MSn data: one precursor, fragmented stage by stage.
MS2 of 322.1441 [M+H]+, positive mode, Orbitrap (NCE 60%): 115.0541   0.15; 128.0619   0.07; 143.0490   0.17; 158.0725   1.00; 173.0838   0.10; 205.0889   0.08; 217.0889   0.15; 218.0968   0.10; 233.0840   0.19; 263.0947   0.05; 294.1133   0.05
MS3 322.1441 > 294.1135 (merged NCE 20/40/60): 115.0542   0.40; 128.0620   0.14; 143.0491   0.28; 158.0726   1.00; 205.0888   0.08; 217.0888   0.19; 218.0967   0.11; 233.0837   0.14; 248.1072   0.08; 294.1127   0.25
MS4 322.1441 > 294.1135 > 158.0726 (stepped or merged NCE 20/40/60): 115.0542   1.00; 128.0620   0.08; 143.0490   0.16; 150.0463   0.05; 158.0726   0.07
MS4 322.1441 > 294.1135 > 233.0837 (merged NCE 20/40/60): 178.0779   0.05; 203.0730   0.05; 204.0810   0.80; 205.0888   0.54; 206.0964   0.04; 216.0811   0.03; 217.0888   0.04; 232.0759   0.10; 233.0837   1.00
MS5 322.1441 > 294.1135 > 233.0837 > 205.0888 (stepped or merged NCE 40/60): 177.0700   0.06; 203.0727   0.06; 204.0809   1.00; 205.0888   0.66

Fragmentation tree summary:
C20H20NO3+ -(C2H4)-> C18H16NO3+ -(C7H6NO2)-> C11H10O+
C20H20NO3+ -(C2H4)-> C18H16NO3+ -(C2H5O2)-> C16H11NO+ -(CO)-> C15H11N+
1. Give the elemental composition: C20H19NO3
2. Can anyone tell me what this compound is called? CDC25B-IN-1
3. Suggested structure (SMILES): CCOC(=O)c1cccc(Nc2cc(OC)cc3ccccc23)c1
